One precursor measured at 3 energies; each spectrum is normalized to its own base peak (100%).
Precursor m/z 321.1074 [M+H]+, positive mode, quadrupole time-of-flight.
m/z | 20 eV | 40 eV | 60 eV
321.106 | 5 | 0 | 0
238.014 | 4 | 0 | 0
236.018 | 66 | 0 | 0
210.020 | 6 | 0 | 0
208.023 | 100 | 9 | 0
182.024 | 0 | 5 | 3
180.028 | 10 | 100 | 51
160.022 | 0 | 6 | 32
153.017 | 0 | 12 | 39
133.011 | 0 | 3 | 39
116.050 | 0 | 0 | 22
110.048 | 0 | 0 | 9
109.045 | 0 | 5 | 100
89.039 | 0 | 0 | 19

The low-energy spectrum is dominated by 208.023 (C10H7FNOS+), the high-energy spectrum by 109.045 (C7H6F+).
fragments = 236.018 C11H7FNO2S+; 208.023 C10H7FNOS+; 180.028 C9H7FNS+; 160.022 C9H6NS+; 109.045 C7H6F+
formula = C16H17FN2O2S
smiles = O=C(Cn1c(-c2ccccc2F)csc1=O)NCC1CCC1
